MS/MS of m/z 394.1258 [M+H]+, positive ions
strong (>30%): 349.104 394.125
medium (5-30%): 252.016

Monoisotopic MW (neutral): 393.1181
Formula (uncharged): C18H23N3O3S2
Determine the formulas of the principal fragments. 349.104 C17H21N2O2S2+; 252.016 C11H10NO2S2+
NEUTRAL_LOSSES: CH3NO (formamide (or NH3 + CO)) to 349.104
Rings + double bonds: 9
Identify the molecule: 1-{[2-(4-methanesulfonylphenyl)-1,3-thiazol-4-yl]methyl}-2-methylpiperidine-2-carboxamide
Connectivity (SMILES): CC1(C(N)=O)CCCCN1Cc1csc(-c2ccc(S(C)(=O)=O)cc2)n1
Instrument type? Bruker timsTOF Pro 2
Energy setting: 20 eV
Collision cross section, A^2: 200.1
